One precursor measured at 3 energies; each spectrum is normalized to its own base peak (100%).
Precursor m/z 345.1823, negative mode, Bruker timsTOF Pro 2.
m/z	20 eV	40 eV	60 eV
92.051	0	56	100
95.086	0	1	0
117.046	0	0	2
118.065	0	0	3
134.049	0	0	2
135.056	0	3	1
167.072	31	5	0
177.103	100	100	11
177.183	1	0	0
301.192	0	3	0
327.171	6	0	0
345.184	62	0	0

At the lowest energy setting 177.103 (C10H13N2O-) is the base peak; at the highest, 92.051 (C6H6N-) is.
- Which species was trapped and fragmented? [M-H]-
- Which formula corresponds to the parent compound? C19H26N2O4
- Putative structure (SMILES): CC(C)NC(=O)c1ccc(NC(=O)CC2(C(=O)O)CCCCC2)cc1
